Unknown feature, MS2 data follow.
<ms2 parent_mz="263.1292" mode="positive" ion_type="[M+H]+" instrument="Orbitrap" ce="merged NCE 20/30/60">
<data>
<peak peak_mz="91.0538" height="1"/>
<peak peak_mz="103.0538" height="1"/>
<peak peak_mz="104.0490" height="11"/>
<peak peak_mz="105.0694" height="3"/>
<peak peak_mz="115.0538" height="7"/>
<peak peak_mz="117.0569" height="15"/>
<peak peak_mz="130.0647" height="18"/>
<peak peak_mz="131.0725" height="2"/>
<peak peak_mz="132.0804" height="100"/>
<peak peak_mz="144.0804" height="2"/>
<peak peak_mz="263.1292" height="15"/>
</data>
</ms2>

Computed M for [M+H]+: 263.1292 - 1.0073 = 262.1219
Considering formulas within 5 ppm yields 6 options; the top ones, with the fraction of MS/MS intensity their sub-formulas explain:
C16H14N4 +0.3 ppm, 100%
C8H15F5N4 +0.9 ppm, 63%
C8H18N6O2S +2.8 ppm, 3%
C13H15FN4O -4.1 ppm, 100%
Parsimony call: C16H14N4 (+0.3 ppm, RDBE 12) beats C13H15FN4O, which covers the fragments equally but needs more heteroatom kinds.
Main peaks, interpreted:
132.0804 C9H10N+, loss of C7H5N3
130.0647 C9H8N+, loss of C7H7N3
117.0569 C8H7N+, loss of C8H8N3
115.0538 C9H7+, loss of C7H8N4
104.0490 C7H6N+, loss of C9H9N3
Cleaved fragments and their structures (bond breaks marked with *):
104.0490 *C=C(*)c1ccncc1
Correct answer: N#Cc1cccc(N2CCC=C(c3ccncc3)C2)n1 with formula C16H14N4
